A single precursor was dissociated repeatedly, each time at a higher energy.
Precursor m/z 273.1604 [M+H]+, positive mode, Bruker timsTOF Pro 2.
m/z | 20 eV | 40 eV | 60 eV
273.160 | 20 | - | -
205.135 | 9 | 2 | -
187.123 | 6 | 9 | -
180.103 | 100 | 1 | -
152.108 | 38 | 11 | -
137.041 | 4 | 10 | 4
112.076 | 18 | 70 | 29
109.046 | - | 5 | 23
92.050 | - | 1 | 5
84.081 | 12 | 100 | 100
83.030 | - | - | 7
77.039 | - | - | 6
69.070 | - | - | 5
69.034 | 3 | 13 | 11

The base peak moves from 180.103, C10H14NO2+, at the lowest energy to 84.081, C5H10N+, at the highest.
Determine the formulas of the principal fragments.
180.103 C10H14NO2+, 152.108 C9H14NO+, 112.076 C6H10NO+, 84.081 C5H10N+, 69.034 C4H5O+
Deduce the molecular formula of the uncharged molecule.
C16H20N2O2
What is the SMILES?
O=C(Nc1ccccc1)C1CCN(C(=O)C2CC2)CC1
